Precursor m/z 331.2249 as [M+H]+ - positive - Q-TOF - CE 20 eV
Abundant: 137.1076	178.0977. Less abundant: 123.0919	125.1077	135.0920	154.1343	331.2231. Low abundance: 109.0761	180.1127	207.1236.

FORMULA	C17H26N6O
SMILES	CCn1nc(C)c(CNC(=O)NCc2cccnc2N(C)C)c1C
